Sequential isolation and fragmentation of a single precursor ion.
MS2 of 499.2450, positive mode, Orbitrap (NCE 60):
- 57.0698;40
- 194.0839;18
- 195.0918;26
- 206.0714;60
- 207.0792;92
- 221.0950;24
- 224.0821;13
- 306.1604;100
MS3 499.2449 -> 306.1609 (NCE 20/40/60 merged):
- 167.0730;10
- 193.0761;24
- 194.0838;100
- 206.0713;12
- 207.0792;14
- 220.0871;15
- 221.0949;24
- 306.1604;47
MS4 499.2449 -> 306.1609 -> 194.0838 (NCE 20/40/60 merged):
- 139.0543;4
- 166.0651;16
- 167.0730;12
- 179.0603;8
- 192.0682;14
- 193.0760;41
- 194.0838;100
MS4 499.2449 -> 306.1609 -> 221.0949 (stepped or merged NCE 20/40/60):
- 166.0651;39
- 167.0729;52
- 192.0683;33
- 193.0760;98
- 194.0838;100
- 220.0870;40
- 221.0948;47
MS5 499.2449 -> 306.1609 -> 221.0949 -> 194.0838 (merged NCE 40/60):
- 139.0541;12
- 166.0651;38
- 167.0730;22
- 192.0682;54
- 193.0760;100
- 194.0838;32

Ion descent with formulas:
C28H31N6O3+ -(C9H11N3O2)-> C19H20N3O+ -(C6H10NO)-> C13H10N2+
C28H31N6O3+ -(C9H11N3O2)-> C19H20N3O+ -(C5H9O)-> C14H11N3+ -(CHN)-> C13H10N2+
{"adduct": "[M+H]+", "formula": "C28H30N6O3", "class": "1,4-benzodiazepines", "smiles": "c1cccnc1C1=NC(NC(=O)Nc2cccc(NC)c2)C(=O)N(CC(=O)C(C)(C)C)c2ccccc21", "name": "Sograzepide"}
